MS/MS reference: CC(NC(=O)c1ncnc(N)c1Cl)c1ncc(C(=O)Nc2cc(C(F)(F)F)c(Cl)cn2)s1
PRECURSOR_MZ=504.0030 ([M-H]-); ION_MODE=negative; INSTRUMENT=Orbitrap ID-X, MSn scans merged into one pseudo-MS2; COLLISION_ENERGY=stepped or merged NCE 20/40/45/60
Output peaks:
64.0065 6
65.0143 43
92.0253 100
128.0019 41
157.0017 3
184.9964 4
220.9728 28
282.0210 13
504.0013 10
